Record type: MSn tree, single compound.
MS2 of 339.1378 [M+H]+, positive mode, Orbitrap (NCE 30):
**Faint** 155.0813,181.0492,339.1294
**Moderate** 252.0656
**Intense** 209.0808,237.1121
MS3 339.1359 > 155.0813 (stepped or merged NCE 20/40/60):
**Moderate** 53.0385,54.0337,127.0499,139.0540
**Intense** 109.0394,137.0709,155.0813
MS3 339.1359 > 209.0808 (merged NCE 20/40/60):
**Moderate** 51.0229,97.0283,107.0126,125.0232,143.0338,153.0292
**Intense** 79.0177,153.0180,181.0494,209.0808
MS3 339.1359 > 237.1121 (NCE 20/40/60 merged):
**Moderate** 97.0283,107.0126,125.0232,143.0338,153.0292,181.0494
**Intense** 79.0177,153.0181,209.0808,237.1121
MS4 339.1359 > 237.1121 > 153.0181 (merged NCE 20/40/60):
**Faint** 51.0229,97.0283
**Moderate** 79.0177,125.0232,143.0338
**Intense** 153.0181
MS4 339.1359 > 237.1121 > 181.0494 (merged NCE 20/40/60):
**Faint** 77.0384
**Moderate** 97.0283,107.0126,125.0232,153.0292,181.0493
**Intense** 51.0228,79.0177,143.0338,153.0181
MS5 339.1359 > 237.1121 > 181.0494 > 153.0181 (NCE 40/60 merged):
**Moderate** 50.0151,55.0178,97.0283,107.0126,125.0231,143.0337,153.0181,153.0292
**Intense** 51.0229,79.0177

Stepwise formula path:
C16H23N2O4S+ -(C5H10N2S)-> C11H13O4+
C16H23N2O4S+ -(C3H6N2S)-> C13H17O4+ -(C4H8)-> C9H9O4+ -(C2H4)-> C7H5O4+
FORMULA	C16H22N2O4S
SMILES	CCOc1cc(C(=O)NC2=NCCS2)cc(OCC)c1OCC
